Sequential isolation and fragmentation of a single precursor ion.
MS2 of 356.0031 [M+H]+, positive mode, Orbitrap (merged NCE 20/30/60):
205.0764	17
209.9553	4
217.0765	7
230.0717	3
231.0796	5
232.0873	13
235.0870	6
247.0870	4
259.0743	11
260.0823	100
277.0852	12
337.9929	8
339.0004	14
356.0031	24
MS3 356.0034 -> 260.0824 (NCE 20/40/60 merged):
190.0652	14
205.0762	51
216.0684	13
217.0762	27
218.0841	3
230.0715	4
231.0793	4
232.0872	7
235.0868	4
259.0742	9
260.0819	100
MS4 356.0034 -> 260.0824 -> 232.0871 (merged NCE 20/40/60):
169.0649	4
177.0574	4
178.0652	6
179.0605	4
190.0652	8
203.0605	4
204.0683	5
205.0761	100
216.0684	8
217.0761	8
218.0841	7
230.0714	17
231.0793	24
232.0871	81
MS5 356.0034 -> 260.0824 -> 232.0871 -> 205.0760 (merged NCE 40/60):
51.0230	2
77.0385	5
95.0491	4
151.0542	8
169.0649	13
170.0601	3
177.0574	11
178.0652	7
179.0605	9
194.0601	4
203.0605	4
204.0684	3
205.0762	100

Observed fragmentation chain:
C16H11BrN3O2+ -(BrHO)-> C16H10N3O+ -(CO)-> C15H10N3+ -(CHN)-> C14H9N2+
Question: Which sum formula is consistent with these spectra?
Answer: C16H10BrN3O2
Question: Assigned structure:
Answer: O=Nc1c(-c2c(O)[nH]c3cc(Br)ccc23)[nH]c2ccccc12
